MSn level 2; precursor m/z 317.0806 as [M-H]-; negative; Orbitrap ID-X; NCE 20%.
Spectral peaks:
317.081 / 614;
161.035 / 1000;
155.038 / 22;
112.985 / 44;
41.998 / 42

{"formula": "C15H15ClN4O2", "precursor_ion": "C15H14ClN4O2-", "fragments": "161.035 C8H5N2O2-, 41.998 CNO-", "smiles": "CC(C)c1ncc(Cl)c(C(=O)Nc2ccc(C(N)=O)cc2)n1"}
